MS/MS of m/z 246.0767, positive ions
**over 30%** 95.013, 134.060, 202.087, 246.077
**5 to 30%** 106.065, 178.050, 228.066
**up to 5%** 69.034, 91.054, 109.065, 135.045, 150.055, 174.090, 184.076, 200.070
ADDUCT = [M+H]+
CANDIDATE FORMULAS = C8H14F3NO2S (-1.3 ppm), C13H11NO4 (+2.5 ppm), C14H7N5 (-2.9 ppm), C11H13F2NOS (+3.4 ppm), C5H16ClN5O2S (-7.8 ppm); 16 CHNOPSFCl formulas within 10 ppm
FORMULA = C13H11NO4
FRAGMENTS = 228.066 C13H10NO3+; 202.087 C12H12NO2+; 178.050 C9H8NO3+; 150.055 C8H8NO2+; 134.060 C8H8NO+; 106.065 C7H8N+; 95.013 C5H3O2+; 91.054 C7H7+
GROUPS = carboxylic acid; amide; benzene ring; furan
SMILES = Cc1cc(NC(=O)c2ccoc2)ccc1C(=O)O
NAME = 4-(furan-3-amido)-2-methylbenzoic acid
INSTRUMENT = Bruker timsTOF Pro 2
COLLISION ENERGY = 20 eV
CCS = 156.4
